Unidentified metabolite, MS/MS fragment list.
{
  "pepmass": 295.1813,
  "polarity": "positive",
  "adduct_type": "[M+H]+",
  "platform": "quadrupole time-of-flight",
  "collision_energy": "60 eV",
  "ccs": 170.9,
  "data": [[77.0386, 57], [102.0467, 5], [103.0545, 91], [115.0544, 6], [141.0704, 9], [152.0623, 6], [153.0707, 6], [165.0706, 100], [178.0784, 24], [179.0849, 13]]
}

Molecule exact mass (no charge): 294.1732. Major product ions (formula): 178.0784 C14H10+, 103.0545 C8H7+, 77.0386 C6H5+. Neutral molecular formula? C19H22N2O. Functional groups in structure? urea; benzene ring. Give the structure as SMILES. O=C(NCC1CC1)NC(Cc1ccccc1)c1ccccc1.
